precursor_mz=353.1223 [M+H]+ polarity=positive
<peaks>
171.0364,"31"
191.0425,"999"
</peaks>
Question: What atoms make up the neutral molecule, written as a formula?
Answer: C16H15F3N4O2
Question: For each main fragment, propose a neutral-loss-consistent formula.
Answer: 191.0425 C7H6F3N2O+, 171.0364 C7H5F2N2O+
Question: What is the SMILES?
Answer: Cc1nn(CC(F)(F)F)cc1C(=O)Nc1ccc2c(c1)C(=O)NCC2
Question: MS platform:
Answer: Orbitrap ID-X
Question: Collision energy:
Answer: NCE 60
